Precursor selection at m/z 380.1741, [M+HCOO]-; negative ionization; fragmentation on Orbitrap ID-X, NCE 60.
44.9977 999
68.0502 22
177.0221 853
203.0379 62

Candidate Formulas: C16H22FN5O2 (+0.4 ppm), C18H26ClN3O (-1.6 ppm), C13H26ClF4N3 (+2.3 ppm), C15H26FNO6 (+4.4 ppm); 14 CHNOPSFCl formulas within 5 ppm
Formula: C18H26ClN3O
Fragments: 203.0379 C11H8ClN2-; 177.0221 C9H6ClN2-
Class: Organoheterocyclic compounds > Quinolines and derivatives > Aminoquinolines and derivatives
Groups: alcohol, tertiary amine, benzene ring, pyridine, aryl chloride
Name: Hydroxychloroquine
Smiles: CCN(CCO)CCCC(C)Nc1ccnc2cc(Cl)ccc12
